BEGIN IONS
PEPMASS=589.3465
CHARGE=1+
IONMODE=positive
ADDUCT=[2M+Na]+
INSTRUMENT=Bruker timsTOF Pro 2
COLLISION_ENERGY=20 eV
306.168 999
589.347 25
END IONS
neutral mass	283.1784
formula	C15H25NO4
